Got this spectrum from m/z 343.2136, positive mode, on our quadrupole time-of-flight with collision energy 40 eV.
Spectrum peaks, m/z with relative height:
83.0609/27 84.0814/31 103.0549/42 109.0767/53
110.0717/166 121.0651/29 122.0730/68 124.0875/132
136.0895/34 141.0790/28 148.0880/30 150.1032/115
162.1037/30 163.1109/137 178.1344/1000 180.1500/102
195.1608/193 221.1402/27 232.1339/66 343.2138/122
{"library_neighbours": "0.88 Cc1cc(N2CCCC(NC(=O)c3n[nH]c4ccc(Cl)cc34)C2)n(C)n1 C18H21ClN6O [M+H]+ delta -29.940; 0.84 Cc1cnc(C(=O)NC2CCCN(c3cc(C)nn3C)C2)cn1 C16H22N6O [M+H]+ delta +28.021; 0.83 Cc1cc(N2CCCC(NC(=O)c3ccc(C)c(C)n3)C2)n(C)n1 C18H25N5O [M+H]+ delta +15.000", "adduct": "[M+H]+", "neutral_mass": "342.2056", "formula": "C19H26N4O2", "smiles": "Cc1cc(N2CCCC(NC(=O)C(O)Cc3ccccc3)C2)n(C)n1"}
